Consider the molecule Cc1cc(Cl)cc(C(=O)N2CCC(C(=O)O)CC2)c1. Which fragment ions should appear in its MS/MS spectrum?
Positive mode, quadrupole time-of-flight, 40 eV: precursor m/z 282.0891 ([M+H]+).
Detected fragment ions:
153.0116 100 C8H6ClO+
125.0162 90 C7H6Cl+
89.0392 7 C7H5+
98.9999 2
